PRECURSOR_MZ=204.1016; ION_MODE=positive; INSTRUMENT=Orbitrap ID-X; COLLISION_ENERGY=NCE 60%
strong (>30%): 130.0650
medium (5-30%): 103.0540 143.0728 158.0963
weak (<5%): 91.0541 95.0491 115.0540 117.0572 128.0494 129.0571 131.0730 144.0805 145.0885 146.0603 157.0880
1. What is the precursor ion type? [M+H]+
2. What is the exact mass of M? 203.0946
3. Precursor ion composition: C12H14NO2+
4. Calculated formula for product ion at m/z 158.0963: C11H12N+
5. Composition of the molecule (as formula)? C12H13NO2
6. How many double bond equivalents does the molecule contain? 7
7. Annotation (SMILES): n1(CC)cc(CC(=O)O)c2ccccc21
